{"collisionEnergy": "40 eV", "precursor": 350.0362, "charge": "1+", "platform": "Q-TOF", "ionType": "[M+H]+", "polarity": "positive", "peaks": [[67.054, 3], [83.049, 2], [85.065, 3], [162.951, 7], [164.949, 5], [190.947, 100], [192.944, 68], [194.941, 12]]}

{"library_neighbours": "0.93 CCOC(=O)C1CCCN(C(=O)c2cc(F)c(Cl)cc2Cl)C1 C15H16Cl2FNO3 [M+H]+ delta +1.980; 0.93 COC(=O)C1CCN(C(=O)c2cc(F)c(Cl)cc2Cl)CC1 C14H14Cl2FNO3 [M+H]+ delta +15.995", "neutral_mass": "349.0284", "formula": "C14H14Cl2FNO4", "rdbe": "7", "smiles": "O=C(O)CN(C(=O)c1cc(F)c(Cl)cc1Cl)C1CCOCC1"}
